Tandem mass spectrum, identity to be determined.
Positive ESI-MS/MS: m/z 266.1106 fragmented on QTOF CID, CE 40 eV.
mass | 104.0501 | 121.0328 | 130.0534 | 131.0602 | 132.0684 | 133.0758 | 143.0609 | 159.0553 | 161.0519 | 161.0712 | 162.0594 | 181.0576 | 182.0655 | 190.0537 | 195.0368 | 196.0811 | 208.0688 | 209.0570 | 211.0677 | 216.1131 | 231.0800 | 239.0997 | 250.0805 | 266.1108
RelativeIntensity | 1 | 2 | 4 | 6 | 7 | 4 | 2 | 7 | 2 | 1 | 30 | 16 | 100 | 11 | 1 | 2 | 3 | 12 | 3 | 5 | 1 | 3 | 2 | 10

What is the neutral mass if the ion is [M+H]+? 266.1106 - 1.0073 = 265.1033 Da.
10 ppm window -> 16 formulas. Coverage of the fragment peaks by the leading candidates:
C13H13F2N3O +2.5 ppm, 86%
C6H10F3N9 +8.3 ppm, 77%
C8H16FN5O2S +9.2 ppm, 66%
C13H13F2N3O explains the most fragment signal, so it is taken as the formula (+2.5 ppm, 8 rings plus double bonds).
Explaining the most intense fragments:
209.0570 C12H7N3O+, loss of CH7F2
190.0537 C10H7FN2O+, loss of C3H7FN
182.0655 C9H8F2N2+, loss of C4H6NO
181.0576 C9H7F2N2+, loss of C4H7NO
159.0553 C9H7N2O+, loss of C4H7F2N
132.0684 C8H8N2+, loss of C5H6F2NO
131.0602 C8H7N2+, loss of C5H7F2NO
Compound: O=C(NC1CC1)c1ccc2c(c1)nc(C(F)F)n2C; Formula: C13H13F2N3O
